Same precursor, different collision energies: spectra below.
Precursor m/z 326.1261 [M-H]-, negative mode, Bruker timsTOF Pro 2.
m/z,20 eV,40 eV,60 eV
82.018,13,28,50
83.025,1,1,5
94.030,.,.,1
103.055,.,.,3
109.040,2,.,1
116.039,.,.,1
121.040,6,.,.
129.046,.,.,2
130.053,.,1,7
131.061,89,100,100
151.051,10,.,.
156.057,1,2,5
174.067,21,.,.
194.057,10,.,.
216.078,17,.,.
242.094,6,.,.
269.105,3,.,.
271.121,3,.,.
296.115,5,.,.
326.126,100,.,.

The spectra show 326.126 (C16H16N5O3-) as the strongest signal at low energy, with 131.061 (C8H7N2-) taking its place at high energy.
Key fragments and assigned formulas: 216.078 C11H10N3O2-; 194.057 C8H8N3O3-; 174.067 C9H8N3O-; 131.061 C8H7N2-. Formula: C16H17N5O3. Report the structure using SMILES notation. Cc1ccn2ncc(C(=O)NC3COCC3Oc3cn[nH]c3)c2c1.
